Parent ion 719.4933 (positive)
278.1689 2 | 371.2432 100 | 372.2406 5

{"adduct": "[2M+Na]+", "neutral_mass": "348.2525", "formula": "C19H32N4O2", "instrument": "Bruker timsTOF Pro 2", "collision_energy": "20 eV", "ccs": "267.0"}
